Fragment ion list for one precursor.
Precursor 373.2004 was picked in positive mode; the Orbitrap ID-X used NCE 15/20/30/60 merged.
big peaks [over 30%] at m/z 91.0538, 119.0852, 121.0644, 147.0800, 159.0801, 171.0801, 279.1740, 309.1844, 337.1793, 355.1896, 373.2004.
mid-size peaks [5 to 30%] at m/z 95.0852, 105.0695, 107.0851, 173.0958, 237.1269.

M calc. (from [M+H]+): 373.2004 - 1.0073 = 372.1931 Da
31 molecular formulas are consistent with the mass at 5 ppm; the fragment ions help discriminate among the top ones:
C16H29N4O4P +1.3 ppm, 89%
C22H28O5 -1.5 ppm, 93%
C23H29FOS +2.2 ppm, 86%
C15H28N6O3S -3.3 ppm, 89%
Formula C22H28O5 matches the most product ion signal (-1.5 ppm, 9 rings plus double bonds).
Breaking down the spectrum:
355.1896 C22H27O4+, loss of water (H2O)
337.1793 C22H25O3+, loss of two waters (H4O2)
309.1844 C21H25O2+, loss of CH4O3
279.1740 C20H23O+, loss of C2H6O4
171.0801 C12H11O+, loss of C10H18O4
159.0801 C11H11O+, loss of C11H18O4
147.0800 C10H11O+, loss of C12H18O4
The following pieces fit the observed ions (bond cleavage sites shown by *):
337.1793 *CC(=O)C1(*)C(C)CC2C3CCC4=CC(=O)C=CC4(C)C3C(=O)CC21C
159.0801 *C1CCC2=CC(=O)C=CC2(C)C1*
Ontology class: Lipids and lipid-like molecules > Steroids and steroid derivatives > Hydroxysteroids
The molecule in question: meprednisone (C22H28O5), SMILES CC1CC2C3CCC4=CC(=O)C=CC4(C)C3C(=O)CC2(C)C1(O)C(=O)CO.
